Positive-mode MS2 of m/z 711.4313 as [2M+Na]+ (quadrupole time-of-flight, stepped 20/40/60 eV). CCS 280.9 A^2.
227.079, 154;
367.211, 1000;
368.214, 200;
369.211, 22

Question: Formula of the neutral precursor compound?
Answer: C19H28N4O2
Question: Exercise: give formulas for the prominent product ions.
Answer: 367.211 C19H28N4NaO2+; 227.079 C11H12N2NaO2+
Question: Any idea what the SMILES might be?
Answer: O=C(Cc1ccccc1)NCCNC(=O)N1CCC(N2CCCC2)C1
